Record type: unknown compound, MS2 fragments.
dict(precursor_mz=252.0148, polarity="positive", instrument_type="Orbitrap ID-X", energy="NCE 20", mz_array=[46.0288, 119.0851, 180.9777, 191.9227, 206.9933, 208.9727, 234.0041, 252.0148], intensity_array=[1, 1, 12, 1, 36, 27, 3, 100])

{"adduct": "[M+H]+", "neutral_mass": "251.0075", "neutral_losses": "CH3NO (formamide (or NH3 + CO)) to 206.9933", "formula": "C11H9NO2S2", "name": "kb NB 142-70", "smiles": "O=C1NCCSc2c1sc1ccc(O)cc21"}
